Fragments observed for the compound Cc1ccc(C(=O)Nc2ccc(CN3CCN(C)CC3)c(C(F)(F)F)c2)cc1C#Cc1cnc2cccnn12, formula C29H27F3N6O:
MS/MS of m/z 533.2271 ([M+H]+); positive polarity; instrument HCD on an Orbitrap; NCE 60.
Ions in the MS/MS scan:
58.065  6 <C3H8N+>
101.107  30 <C5H13N2+>
145.065  5 <C10H9O+>
154.065  11
178.065  6
204.081  7
205.076  37
230.071  5 <C15H8N3+>
231.079  49
232.087  89 <C15H10N3+>
250.097  11
260.081  100 <C16H10N3O+>
